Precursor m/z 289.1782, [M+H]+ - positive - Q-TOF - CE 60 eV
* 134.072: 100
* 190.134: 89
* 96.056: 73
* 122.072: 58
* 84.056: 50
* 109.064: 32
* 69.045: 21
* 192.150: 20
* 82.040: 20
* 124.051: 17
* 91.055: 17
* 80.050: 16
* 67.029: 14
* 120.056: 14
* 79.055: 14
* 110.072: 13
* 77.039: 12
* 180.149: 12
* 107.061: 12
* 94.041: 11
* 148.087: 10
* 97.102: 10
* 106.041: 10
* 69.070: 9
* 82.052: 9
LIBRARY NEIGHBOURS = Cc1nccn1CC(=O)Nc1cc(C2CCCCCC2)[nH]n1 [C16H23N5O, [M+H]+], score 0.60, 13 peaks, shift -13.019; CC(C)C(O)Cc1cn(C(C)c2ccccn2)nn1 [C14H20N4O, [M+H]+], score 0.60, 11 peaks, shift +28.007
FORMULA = C14H20N6O
FRAGMENTS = 190.134 C11H16N3+; 134.072 C7H8N3+; 122.072 C6H8N3+; 96.056 C4H6N3+; 84.056 C3H6N3+
SMILES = O=C(Cn1cncn1)Nc1cc(C2CCCCCC2)[nH]n1
